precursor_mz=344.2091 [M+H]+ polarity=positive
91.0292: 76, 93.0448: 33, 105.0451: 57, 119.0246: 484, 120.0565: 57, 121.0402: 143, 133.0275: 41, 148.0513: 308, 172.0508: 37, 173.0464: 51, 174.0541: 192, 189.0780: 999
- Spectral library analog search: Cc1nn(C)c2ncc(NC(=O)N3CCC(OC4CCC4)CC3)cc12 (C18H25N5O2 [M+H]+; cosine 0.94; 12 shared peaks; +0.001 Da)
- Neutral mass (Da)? 343.2008
- What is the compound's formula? C18H25N5O2
- Top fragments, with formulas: 189.0780 C9H9N4O+; 173.0464 C8H5N4O+; 172.0508 C9H6N3O+; 105.0451 C6H5N2+; 91.0292 C5H3N2+
- Give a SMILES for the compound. Cc1nn(C)c2ncc(NC(=O)N3CCCC3C3CCOCC3)cc12
- Which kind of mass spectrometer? Bruker timsTOF Pro 2
- Energy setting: 60 eV
- CCS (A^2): 187.1
